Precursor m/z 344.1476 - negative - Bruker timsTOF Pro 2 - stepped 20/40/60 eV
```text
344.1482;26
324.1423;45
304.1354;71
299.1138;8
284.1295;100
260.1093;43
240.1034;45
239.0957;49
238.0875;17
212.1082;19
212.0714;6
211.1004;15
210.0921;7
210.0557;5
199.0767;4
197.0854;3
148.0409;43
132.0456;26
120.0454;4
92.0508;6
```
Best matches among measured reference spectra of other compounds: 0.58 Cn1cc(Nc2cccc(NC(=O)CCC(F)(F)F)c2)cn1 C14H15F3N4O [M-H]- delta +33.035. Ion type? [M-H]-. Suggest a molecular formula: C17H22F3NO3. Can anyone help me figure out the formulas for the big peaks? 324.1423 C17H20F2NO3-, 304.1354 C17H19FNO3-, 284.1295 C17H18NO3-, 260.1093 C15H15FNO2-, 240.1034 C15H14NO2-, 212.1082 C14H14NO-, 148.0409 C8H6NO2-, 132.0456 C8H6NO-. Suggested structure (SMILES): Cc1cc(NC(=O)C2CCCCC2C(F)(F)F)ccc1OCCO. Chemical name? rac-(1R,2R)-N-[4-(2-hydroxyethoxy)-3-methylphenyl]-2-(trifluoromethyl)cyclohexane-1-carboxamide.
